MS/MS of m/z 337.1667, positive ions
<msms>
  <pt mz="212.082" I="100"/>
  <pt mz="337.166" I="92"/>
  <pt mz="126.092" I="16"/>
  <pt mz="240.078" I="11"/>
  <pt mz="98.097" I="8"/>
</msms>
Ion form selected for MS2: [M+H]+
Calculate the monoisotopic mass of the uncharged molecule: 336.1586
Which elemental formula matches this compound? C19H20N4O2
Precursor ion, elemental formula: C19H21N4O2+
Loss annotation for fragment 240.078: C6H11N
Substructures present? tertiary amine, benzene ring, pyridine, piperidine
Name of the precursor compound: 5-[5-(1-methylpiperidin-3-yl)-1,2,4-oxadiazol-3-yl]-2-phenoxypyridine
2D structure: CN1CCCC(c2nc(-c3ccc(Oc4ccccc4)nc3)no2)C1
Instrument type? Bruker timsTOF Pro 2
Energy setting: 20 eV
CCS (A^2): 199.0
